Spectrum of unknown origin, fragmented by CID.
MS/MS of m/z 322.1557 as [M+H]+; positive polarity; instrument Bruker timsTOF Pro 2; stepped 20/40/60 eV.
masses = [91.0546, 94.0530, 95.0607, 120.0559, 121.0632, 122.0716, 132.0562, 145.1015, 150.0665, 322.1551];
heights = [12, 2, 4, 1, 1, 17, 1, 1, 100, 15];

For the [M+H]+ case the neutral comes to 322.1557 - 1.0073 = 321.1484 Da.
Elemental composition C19H19N3O2 (+2.2 ppm, RDBE 12), picked from 34 formulas within 10 ppm.
Can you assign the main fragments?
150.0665 C7H8N3O+, loss of C12H12O
122.0716 C6H8N3+, loss of C13H12O2
95.0607 C5H7N2+, loss of C14H13NO2
91.0546 C7H7+, loss of C12H13N3O2; benzyl/tropylium
Match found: C19H19N3O2 / O=C1CN(C(=O)CC2CC2Cc2ccccc2)c2ccncc2N1
